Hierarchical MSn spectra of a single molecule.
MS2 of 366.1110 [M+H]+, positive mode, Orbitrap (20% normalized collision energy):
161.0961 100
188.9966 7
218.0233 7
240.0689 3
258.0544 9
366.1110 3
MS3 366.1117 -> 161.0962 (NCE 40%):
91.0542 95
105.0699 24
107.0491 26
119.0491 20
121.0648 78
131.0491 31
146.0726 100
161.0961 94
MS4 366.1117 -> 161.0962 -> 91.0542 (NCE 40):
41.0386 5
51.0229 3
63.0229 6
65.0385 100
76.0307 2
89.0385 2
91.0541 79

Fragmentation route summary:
C16H20N3O5S+ -(C5H7N3O4S)-> C11H13O+ -(C4H6O)-> C7H7+
{"formula": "C16H19N3O5S", "smiles": "COc1cccc(C2CCCN2S(=O)(=O)c2cnn(CC(=O)O)c2)c1"}
